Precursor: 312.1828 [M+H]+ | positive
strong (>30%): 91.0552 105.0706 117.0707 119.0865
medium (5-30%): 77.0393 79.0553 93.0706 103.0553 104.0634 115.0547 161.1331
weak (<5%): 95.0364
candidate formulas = C17H21N5O (+2.9 ppm), C17H29NS2 (+4.4 ppm), C14H27F2NO2S (+7.9 ppm), C14H31ClNO2P (-8.3 ppm); 20 CHNOPSFCl formulas within 10 ppm
formula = C17H21N5O
diagnostic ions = 91.0552 = benzyl/tropylium; 77.0393 = phenyl
rdbe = 10
smiles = CC(C)Cc1ccc(C(C)NC(=O)Cn2cnnc2C#N)cc1
name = 2-(3-cyano-4H-1,2,4-triazol-4-yl)-N-{1-[4-(2-methylpropyl)phenyl]ethyl}acetamide
instrument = Bruker timsTOF Pro 2
collision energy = 60 eV
ccs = 190.7
